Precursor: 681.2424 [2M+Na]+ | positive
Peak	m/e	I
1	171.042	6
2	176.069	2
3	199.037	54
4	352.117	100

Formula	C18H19NO5
Fragments	352.117 C18H19NNaO5+, 199.037 C10H8NaO3+, 171.042 C9H8NaO2+
Smiles	c1c(C(=O)NC(C(=O)O)c2ccc3c(c2)CCO3)oc(CC)c1C
Name	2-(2,3-dihydro-1-benzofuran-5-yl)-2-[(5-ethyl-4-methylfuran-2-yl)formamido]acetic acid
Instrument	Bruker timsTOF Pro 2
Collision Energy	stepped 20/40/60 eV
Ccs	269.0
